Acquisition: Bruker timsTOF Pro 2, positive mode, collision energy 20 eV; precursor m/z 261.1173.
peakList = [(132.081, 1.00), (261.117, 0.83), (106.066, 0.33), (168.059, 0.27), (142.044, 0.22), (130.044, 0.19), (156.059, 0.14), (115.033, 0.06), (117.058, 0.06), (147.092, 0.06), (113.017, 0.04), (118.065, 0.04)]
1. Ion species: [M+H]+
2. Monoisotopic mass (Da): 260.1096
3. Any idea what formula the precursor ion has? C13H17N4S+
4. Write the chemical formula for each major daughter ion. 168.059 C7H10N3S+; 156.059 C6H10N3S+; 142.044 C5H8N3S+; 132.081 C9H10N+; 130.044 C4H8N3S+; 117.058 C8H7N+; 115.033 C4H7N2S+; 106.066 C7H8N+
5. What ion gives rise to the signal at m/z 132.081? C9H10N+
6. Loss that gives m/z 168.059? C6H7N
7. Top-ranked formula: C13H16N4S
8. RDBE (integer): 8
9. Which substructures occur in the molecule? aniline nitrogen; benzene ring
10. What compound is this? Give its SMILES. CCc1nsc(N2CC(Nc3ccccc3)C2)n1
